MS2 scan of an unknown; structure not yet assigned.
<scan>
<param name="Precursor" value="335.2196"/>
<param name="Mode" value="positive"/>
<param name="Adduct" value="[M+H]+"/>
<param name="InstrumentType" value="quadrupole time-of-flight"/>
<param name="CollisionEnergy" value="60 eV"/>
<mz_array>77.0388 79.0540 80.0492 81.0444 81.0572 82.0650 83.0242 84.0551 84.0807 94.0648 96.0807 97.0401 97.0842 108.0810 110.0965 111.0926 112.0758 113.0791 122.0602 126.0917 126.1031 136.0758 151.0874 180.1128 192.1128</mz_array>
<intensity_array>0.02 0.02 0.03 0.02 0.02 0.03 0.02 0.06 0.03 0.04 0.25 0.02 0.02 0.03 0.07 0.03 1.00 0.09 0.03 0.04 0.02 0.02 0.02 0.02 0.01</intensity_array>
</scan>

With [M+H]+ as the ion type, we get M = 335.2196 - 1.0073 = 334.2123.
10 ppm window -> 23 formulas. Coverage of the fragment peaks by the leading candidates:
C16H26N6O2 +1.8 ppm, 95%
C11H24F2N10 -9.0 ppm, 95%
C14H25F3N6 +9.1 ppm, 95%
In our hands C16H26N6O2 and C11H24F2N10 covered the product ions equally; we went with C16H26N6O2 (+1.8 ppm, RDBE 7).
Diagnostic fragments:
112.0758 C6H10NO+, loss of C10H17N5O
110.0965 C7H12N+, loss of C9H15N5O2
96.0807 C6H10N+, loss of C10H17N5O2
94.0648 C6H8N+, loss of C10H19N5O2
84.0551 C3H6N3+, loss of C13H21N3O2
Fragment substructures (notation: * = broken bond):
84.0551 *c1nnc(C)n1*
Structure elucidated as Cc1noc(CC2(O)CCCN(Cc3nnc(C)n3CCC)C2)n1; its formula is C16H26N6O2.
